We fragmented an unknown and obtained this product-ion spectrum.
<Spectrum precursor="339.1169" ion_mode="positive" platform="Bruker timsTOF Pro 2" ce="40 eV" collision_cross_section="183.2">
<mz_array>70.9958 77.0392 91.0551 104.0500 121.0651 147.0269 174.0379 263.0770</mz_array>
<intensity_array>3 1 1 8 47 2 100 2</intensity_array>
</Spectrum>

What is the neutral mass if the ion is [M+H]+? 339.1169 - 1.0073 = 338.1096 Da.
Mass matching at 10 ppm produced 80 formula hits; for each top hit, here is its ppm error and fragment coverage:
C16H19FN2O3S -1.2 ppm, 100%
C13H17F3N2O5 +2.0 ppm, 100%
C19H18N2O2S +2.1 ppm, 100%
C9H19FN8OS2 -3.3 ppm, 100%
Coverage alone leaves C19H18N2O2S and C13H17F3N2O5 tied. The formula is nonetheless C19H18N2O2S (+2.1 ppm, RDBE 12).
Taking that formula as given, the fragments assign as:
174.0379 C10H8NS+, loss of C9H11NO2
121.0651 C8H9O+, loss of C11H10N2OS; methoxybenzyl
104.0500 C7H6N+, loss of C12H13NO2S
Pieces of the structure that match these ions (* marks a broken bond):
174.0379 *Cc1csc(-c2ccccc2)n1
121.0651 *Cc1ccc(OC)cc1
Compound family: Benzenoids > Benzene and substituted derivatives
Our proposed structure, COc1ccc(CC(=O)NCc2csc(-c3ccccc3)n2)cc1, matches the formula C19H18N2O2S.
Isomeric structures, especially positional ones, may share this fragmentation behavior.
